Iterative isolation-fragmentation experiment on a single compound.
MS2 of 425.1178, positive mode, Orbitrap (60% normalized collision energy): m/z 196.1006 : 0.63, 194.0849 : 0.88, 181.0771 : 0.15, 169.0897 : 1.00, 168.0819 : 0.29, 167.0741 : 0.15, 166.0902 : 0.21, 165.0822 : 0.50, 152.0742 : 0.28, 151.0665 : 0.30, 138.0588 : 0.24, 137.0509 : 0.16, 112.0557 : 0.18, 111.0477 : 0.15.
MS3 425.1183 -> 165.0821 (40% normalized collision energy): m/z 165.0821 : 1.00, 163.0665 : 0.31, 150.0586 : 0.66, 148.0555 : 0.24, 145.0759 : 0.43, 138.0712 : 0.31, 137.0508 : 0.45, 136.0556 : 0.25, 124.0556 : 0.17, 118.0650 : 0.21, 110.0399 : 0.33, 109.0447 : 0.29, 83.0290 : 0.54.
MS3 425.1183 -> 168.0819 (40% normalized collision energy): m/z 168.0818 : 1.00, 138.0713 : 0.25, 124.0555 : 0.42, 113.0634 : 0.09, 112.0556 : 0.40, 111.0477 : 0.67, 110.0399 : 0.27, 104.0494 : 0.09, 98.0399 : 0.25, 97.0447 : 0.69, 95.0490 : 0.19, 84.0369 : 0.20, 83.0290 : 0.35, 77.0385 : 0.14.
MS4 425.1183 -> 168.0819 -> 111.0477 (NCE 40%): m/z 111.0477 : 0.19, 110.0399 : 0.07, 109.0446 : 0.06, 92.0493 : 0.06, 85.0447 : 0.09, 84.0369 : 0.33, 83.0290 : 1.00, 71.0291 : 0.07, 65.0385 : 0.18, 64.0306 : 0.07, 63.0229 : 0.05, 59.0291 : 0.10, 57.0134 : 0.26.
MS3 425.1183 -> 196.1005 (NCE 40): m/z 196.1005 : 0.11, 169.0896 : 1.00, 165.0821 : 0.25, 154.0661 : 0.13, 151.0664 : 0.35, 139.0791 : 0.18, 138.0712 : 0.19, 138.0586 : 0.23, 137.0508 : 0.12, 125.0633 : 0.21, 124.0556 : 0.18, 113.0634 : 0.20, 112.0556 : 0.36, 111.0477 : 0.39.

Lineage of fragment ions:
C19H22FN2O6S+ -(C10H12O6S)-> C9H10FN2+
C19H22FN2O6S+ -(C10H11NO5S)-> C9H11FNO+ -(C3H5O)-> C6H6FN+
Adduct: [M+H]+. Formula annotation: C19H21FN2O6S. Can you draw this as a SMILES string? CCOc1ccc(S(=O)(=O)Nc2cc(F)cc(N3CCOCC3)c2)cc1C(=O)O.
